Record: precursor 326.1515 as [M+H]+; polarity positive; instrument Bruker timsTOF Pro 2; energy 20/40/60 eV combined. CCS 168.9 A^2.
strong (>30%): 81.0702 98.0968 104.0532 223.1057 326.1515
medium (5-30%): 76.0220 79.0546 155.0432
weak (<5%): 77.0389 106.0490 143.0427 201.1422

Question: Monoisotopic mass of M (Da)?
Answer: 325.1436
Question: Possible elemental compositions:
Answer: C16H24NO4P (-0.2 ppm), C13H22F3N3OS (+2.0 ppm), C10H24ClN7OS (-2.9 ppm); 36 CHNOPSFCl formulas within 10 ppm
Question: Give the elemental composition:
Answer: C13H22F3N3OS
Question: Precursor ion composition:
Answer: C13H23F3N3OS+
Question: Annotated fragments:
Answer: 223.1057 C9H14F3N2O+, 104.0532 C4H10NS+, 98.0968 C6H12N+
Question: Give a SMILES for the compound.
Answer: O=C(NCC(F)(F)F)NCC1(N2CCSCC2)CCCC1
